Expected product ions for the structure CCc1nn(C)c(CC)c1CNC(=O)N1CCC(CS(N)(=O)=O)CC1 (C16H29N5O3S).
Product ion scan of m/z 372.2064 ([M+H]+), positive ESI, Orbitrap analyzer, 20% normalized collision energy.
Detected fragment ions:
dominant (over 30%): 139.1229 [C8H15N2+]	372.2063 [C16H30N5O3S+] | intermediate (5 to 30%): 151.1230 [C9H15N2+]	194.1288 [C10H16N3O+]
